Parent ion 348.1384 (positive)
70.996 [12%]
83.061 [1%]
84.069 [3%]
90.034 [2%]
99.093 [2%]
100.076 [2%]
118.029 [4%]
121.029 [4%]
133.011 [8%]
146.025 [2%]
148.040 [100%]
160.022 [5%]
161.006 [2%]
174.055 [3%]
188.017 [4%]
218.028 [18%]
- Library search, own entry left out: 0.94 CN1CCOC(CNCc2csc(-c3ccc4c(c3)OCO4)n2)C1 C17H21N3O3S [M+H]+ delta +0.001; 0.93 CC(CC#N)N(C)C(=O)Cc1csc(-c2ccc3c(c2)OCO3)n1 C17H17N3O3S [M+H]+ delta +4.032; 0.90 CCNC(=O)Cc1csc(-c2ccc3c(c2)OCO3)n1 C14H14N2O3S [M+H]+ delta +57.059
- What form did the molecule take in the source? [M+H]+
- Formula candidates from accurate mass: C17H21N3O3S (+2.2 ppm), C18H22NO4P (+7.1 ppm), C17H18FN3O4 (+8.6 ppm), C14H17N7O4 (-8.9 ppm); 72 CHNOPSFCl formulas within 10 ppm
- Which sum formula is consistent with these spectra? C17H21N3O3S
- Assign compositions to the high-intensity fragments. 218.028 C11H8NO2S+, 188.017 C10H6NOS+, 160.022 C9H6NS+, 121.029 C7H5O2+
- Proposed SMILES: C(CO)N1CCN(Cc2csc(-c3ccc4c(c3)OCO4)n2)CC1
- Which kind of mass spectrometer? Bruker timsTOF Pro 2
- CE: 60 eV
- Collision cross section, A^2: 184.8
